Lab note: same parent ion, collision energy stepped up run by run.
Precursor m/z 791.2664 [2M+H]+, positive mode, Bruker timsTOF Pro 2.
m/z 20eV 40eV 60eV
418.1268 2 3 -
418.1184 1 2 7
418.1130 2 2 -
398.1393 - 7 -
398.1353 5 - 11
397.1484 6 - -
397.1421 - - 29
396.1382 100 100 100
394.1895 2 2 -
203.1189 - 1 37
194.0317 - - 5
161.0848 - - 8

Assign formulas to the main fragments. 203.1189 C12H15N2O+
Composition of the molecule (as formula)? C21H21N3O3S
Putative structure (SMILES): CCN(C1CCN(c2ccccc2)C1=O)S(=O)(=O)c1cccc2cnccc12
